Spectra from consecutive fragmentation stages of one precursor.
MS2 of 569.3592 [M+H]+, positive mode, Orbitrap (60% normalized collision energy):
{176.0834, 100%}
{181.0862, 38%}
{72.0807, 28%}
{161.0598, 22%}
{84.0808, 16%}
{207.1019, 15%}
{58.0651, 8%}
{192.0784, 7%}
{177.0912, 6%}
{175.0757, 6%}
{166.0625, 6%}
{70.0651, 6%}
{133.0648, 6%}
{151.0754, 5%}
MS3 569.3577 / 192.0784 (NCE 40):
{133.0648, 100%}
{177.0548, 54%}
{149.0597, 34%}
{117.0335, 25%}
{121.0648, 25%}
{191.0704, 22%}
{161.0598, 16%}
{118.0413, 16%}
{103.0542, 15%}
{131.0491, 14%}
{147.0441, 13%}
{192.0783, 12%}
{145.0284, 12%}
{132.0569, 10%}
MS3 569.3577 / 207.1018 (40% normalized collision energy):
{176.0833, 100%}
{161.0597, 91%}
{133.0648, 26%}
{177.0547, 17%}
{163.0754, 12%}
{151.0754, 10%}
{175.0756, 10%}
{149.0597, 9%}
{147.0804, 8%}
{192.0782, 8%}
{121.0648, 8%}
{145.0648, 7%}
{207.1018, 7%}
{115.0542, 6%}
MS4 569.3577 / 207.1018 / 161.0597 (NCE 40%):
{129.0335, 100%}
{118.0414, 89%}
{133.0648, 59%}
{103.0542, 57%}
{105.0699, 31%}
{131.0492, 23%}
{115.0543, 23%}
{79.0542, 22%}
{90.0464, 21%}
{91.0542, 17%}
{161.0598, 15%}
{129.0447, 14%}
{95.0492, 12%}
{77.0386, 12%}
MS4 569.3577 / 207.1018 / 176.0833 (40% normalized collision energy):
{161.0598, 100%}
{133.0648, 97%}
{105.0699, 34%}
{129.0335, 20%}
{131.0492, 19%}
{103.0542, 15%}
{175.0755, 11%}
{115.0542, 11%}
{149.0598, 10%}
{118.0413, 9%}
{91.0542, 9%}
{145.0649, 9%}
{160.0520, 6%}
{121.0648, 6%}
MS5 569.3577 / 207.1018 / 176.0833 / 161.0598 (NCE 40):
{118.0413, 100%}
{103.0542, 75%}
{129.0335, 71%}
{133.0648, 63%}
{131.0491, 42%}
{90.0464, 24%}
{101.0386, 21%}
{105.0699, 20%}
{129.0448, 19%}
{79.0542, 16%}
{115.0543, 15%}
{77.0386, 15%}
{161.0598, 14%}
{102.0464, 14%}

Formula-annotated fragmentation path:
C33H49N2O6+, minus C22H37N2O3 gives C11H12O3+
C33H49N2O6+, minus C21H34N2O3 gives C12H15O3+, minus C2H6O gives C10H9O2+
C33H49N2O6+, minus C21H34N2O3 gives C12H15O3+, minus CH3O gives C11H12O2+, minus CH3 gives C10H9O2+
Formula	C33H48N2O6
Smiles	COc1cc(C=CCCCN2CCCN(CCCC=Cc3cc(OC)c(OC)c(OC)c3)CC2)cc(OC)c1OC
